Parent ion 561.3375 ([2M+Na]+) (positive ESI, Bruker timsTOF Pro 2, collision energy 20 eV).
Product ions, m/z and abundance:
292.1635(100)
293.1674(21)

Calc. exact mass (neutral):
269.1739
Elemental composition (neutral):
C13H23N3O3
Which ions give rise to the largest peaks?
292.1635 C13H23N3NaO3+
